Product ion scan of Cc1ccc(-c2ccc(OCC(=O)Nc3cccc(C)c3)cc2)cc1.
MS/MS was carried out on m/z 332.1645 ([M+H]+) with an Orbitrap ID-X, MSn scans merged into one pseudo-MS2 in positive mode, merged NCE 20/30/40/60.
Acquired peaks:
strong (>30%): 184.0882 120.0806 197.0961 169.1011 152.0619 183.0804 154.0775 153.0697
